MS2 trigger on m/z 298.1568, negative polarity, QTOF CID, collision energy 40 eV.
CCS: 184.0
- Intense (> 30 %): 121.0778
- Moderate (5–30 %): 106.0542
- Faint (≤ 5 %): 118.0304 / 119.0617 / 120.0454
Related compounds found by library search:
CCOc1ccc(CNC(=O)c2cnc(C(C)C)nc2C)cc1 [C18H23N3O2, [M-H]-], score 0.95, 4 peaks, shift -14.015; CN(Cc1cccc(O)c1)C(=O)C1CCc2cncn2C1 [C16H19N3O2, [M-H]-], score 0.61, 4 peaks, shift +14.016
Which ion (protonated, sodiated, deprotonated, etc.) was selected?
[M-H]-
Which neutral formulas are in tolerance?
C17H21N3O2 (+2.3 ppm), C16H26ClNO2 (-3.8 ppm), C10H18FN9O (+7.5 ppm), C14H25N3O2S (-8.9 ppm); 22 CHNOPSFCl formulas within 10 ppm
Which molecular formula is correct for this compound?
C17H21N3O2
Composition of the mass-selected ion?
C17H20N3O2-
Putative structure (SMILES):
C(C)c1ncc(C(=O)NCc2ccc(OCC)cc2)c(C)n1
